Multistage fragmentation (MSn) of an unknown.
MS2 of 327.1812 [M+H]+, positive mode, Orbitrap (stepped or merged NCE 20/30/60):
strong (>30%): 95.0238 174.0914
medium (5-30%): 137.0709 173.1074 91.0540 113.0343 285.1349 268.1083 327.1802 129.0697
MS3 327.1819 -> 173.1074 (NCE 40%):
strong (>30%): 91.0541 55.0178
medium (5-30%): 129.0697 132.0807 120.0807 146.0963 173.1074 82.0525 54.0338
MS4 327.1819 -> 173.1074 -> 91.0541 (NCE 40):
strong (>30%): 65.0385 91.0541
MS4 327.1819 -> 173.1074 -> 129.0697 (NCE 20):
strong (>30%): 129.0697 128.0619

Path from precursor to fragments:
C18H23N4O2+ -(C7H10N2O2)-> C11H13N2+ -(C4H6N2)-> C7H7+
C18H23N4O2+ -(C7H10N2O2)-> C11H13N2+ -(CH4N2)-> C10H9+
Formula: C18H22N4O2. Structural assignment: CC(C)n1nccc1C(=O)NC1CCC(=O)NC1c1ccccc1.
